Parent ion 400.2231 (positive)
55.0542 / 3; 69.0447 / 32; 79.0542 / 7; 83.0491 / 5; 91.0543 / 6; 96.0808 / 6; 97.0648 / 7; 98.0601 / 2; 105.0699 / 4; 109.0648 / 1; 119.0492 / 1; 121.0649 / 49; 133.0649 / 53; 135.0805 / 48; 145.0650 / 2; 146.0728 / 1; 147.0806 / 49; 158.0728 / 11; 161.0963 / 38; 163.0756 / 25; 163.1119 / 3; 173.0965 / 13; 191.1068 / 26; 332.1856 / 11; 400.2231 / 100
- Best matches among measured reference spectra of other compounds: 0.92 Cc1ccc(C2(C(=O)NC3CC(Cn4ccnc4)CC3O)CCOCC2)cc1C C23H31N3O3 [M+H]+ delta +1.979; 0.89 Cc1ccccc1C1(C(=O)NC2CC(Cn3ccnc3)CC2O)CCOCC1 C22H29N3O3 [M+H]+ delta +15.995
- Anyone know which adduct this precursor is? [M+H]+
- Formula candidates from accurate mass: C22H29N3O4 (0.0 ppm), C14H33N5O6S (+1.7 ppm), C16H38N3O2PS2 (+3.8 ppm), C19H36ClF2NOS (-4.0 ppm), C21H32F2NO2P (+4.9 ppm); 33 CHNOPSFCl formulas within 5 ppm
- Which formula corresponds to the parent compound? C22H29N3O4
- Functional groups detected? amide, alcohol, methoxy, benzene ring, imidazole
- Compound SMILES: COc1ccc(C2(C(=O)NC3CC(Cn4ccnc4)CC3O)CCOCC2)cc1
- MS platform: Orbitrap ID-X
- CE: stepped or merged NCE 15/20/60
